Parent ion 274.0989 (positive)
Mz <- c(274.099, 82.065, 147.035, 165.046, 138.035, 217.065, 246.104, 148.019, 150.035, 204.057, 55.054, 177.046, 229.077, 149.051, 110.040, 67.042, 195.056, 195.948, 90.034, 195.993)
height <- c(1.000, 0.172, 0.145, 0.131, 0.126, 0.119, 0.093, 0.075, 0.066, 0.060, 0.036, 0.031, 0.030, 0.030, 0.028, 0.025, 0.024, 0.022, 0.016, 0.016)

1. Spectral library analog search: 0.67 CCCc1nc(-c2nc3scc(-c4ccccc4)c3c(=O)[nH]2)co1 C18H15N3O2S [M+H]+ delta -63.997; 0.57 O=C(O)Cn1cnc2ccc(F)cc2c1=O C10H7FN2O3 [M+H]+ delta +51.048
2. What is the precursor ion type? [M+H]+
3. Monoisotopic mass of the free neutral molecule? 273.0914
4. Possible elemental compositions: C8H20ClN3O3S (+0.9 ppm), C14H12FN3O2 (+1.0 ppm), C8H18Cl2FN5 (-2.6 ppm), C9H13ClFN7 (+4.1 ppm); 12 CHNOPSFCl formulas within 5 ppm
5. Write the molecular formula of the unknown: C14H12FN3O2
6. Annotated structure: CCCc1nc(-c2nc3cccc(F)c3c(=O)[nH]2)co1
7. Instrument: Orbitrap ID-X
8. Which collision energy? NCE 20/45/60 merged
